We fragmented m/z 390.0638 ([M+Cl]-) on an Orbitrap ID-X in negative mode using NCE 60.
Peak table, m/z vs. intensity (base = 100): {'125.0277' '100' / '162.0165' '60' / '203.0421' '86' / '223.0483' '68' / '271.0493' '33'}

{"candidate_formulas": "C16H13F4N3O2 (0.0 ppm), C9H21F3N3O4PS (+0.4 ppm), C16H14ClN7O (-1.2 ppm), C14H24ClFNO2PS (+1.7 ppm), C14H18F4NO3P (-4.6 ppm); 49 CHNOPSFCl formulas within 5 ppm", "formula": "C16H13F4N3O2", "fragments": "271.0493 C15H6F3N2-; 223.0483 C11H6F3N2-", "smiles": "NC1(C(=O)Nc2ccc(Oc3ccc(C(F)(F)F)cn3)c(F)c2)CC1"}
